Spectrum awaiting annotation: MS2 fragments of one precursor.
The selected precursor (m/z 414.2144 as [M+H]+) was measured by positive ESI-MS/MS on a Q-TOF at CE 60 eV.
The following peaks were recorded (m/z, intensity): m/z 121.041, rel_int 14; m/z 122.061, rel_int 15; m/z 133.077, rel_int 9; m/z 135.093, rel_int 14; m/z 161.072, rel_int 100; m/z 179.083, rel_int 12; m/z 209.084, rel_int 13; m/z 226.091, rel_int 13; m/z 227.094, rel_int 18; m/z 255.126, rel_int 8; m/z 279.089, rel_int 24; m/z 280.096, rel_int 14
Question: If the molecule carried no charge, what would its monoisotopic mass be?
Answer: 413.2063
Question: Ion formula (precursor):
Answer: C21H28N5O4+
Question: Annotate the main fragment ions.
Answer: 279.089 C15H11N4O2+; 227.094 C12H11N4O+; 161.072 C9H9N2O+
Question: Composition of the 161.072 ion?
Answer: C9H9N2O+
Question: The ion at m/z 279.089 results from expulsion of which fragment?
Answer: C6H17NO2
Question: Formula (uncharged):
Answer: C21H27N5O4
Question: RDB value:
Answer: 11
Question: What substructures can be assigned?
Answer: amide, pyridine, morpholine, pyrazole
Question: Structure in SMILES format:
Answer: c1ccc(OCC)c(C(=O)NCC2CCn3ncc(C(=O)N4CCOCC4)c3C2)n1
